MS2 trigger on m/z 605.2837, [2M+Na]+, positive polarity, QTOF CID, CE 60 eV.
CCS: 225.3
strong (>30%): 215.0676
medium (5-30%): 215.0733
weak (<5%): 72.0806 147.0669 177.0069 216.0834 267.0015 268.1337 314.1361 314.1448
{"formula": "C16H21NO4", "fragments": "72.0806 C4H10N+", "rdbe": "7", "groups": "carboxylic acid; amide; benzene ring", "smiles": "CCN(C(=O)Cc1ccc2c(c1)CCCO2)C(C)C(=O)O", "name": "2-[2-(3,4-dihydro-2H-1-benzopyran-6-yl)-N-ethylacetamido]propanoic acid"}
